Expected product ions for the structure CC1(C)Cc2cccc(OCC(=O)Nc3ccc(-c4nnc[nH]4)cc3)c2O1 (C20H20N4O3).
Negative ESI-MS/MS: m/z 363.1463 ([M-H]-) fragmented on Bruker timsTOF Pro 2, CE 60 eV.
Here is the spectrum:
171.0552 3
163.0770 12
158.0599 100
157.0398 6
131.0489 4
130.0539 13
129.0448 12
117.0461 2
108.0216 2
